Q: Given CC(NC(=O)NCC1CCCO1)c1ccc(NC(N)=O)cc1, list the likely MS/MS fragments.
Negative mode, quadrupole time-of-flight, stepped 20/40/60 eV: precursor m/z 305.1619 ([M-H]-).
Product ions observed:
mz,intensity
118.0666,100
143.0825,24
161.0716,74
305.1595,17
CCS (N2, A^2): 172.1
